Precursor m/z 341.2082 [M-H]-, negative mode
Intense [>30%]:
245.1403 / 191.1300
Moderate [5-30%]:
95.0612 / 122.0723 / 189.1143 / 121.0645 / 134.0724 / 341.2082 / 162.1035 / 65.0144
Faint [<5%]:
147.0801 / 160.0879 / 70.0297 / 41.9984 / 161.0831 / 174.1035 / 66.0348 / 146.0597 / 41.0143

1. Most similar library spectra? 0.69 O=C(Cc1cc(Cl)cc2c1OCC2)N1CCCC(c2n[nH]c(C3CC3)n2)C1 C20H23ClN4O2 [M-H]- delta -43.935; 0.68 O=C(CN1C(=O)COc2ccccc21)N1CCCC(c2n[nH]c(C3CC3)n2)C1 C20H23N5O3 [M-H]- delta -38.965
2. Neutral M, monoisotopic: 342.2168
3. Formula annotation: C18H26N6O
4. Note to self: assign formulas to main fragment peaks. 245.1403 C13H17N4O-, 191.1300 C10H15N4-, 189.1143 C10H13N4-, 162.1035 C9H12N3-, 134.0724 C7H8N3-, 122.0723 C6H8N3-, 121.0645 C6H7N3-, 95.0612 C5H7N2-
5. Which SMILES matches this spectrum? Cc1cc(C)n(CCC(=O)N2CCCC(c3n[nH]c(C4CC4)n3)C2)n1
6. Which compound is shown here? 1-[3-(5-CYCLOPROPYL-4H-1,2,4-TRIAZOL-3-YL)PIPERIDIN-1-YL]-3-(3,5-DIMETHYL-1H-PYRAZOL-1-YL)PROPAN-1-ONE
7. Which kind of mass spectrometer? Orbitrap ID-X, MSn scans merged into one pseudo-MS2
8. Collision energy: NCE 20/30/40/60 merged
